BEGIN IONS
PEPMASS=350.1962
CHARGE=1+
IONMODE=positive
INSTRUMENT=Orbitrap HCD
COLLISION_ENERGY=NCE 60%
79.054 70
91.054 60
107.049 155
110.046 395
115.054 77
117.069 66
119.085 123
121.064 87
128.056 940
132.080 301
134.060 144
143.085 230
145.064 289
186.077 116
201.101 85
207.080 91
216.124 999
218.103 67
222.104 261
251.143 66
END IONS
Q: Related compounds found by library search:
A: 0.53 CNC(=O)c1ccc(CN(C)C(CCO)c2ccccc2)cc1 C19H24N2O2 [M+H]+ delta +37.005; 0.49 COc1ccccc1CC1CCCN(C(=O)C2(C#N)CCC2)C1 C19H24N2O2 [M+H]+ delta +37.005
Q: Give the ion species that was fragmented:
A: [M+H]+
Q: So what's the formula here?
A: C20H23N5O
Q: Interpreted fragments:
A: 216.124 C11H14N5+, 145.064 C10H9O+, 143.085 C11H11+, 132.080 C9H10N+, 110.046 C3H4N5+
Q: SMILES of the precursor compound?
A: CCc1ccc(C2CC(c3ccccc3OC)n3nc(N)nc3N2)cc1
Q: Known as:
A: 5-(4-ethylphenyl)-7-(2-methoxyphenyl)-4,5,6,7-tetrahydro[1,2,4]triazolo[1,5-a]pyrimidin-2-ylamine
